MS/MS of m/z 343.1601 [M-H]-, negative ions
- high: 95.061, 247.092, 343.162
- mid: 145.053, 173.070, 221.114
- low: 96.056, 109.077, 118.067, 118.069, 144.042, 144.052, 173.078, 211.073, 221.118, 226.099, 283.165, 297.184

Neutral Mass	344.1671
Candidate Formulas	C18H24N4OS (+0.9 ppm), C9H25ClN8O4 (-3.9 ppm), C9H23F2N8O2P (+7.0 ppm), C11H29N4O4PS (+7.7 ppm); 50 CHNOPSFCl formulas within 10 ppm
Formula	C18H24N4OS
Precursor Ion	C18H23N4OS-
Name	1,5-dimethyl-N-{2-methyl-5-[(thiomorpholin-4-yl)methyl]phenyl}-1H-pyrazole-4-carboxamide
Smiles	Cc1ccc(CN2CCSCC2)cc1NC(=O)c1cnn(C)c1C
Instrument	Bruker timsTOF Pro 2
Collision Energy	40 eV
Ccs	195.2
